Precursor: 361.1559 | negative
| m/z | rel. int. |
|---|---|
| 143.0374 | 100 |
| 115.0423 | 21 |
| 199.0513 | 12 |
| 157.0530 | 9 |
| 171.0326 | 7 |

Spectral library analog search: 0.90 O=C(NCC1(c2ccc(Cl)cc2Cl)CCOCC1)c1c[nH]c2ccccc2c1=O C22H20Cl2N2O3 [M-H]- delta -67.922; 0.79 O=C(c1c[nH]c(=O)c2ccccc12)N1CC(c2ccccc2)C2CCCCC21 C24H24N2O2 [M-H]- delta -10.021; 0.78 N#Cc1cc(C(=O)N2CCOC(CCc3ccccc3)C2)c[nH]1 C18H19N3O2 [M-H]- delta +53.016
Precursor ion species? [M-H]-
Composition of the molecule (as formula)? C22H22N2O3
Molecular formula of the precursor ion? C22H21N2O3-
Annotate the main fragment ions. 199.0513 C11H7N2O2-, 171.0326 C10H5NO2-, 157.0530 C10H7NO-, 143.0374 C9H5NO-, 115.0423 C8H5N-
Double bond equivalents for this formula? 13
Identify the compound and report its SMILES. c1ccc(C2(CNC(=O)c3c[nH]c4ccccc4c3=O)CCOCC2)cc1
Instrument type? Bruker timsTOF Pro 2
Energy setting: 60 eV
CCS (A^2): 189.7
